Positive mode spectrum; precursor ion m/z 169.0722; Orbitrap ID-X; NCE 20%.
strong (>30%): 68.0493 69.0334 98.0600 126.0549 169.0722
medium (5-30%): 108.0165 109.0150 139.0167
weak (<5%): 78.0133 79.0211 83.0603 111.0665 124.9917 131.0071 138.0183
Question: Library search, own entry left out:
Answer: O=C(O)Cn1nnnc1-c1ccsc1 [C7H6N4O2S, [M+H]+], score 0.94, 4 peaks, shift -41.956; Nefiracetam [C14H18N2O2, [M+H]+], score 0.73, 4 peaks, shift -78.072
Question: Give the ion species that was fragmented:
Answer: [M+H]+
Question: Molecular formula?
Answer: C6H8N4O2
Question: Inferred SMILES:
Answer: O=C(O)Cn1nnnc1C1CC1
